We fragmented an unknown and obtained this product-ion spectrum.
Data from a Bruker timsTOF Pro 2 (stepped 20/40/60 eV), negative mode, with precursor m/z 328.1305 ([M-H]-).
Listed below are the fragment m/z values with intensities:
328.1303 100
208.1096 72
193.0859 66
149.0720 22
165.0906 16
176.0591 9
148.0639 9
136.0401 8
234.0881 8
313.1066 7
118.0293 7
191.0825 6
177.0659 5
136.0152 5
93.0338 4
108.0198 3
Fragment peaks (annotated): 208.1096 C10H14N3O2-; 176.0591 C9H8N2O2-; 149.0720 C8H9N2O-
Give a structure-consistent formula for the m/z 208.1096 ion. C10H14N3O2-
Loss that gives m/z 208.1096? C7H4O2
Deduce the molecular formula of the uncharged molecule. C17H19N3O4
Calculate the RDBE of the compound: 10
Which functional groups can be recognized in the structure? amide, phenol, methoxy, benzene ring, pyrimidine
Can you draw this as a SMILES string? COc1cnc(C2(NC(=O)c3ccccc3O)CCCC2)[nH]c1=O
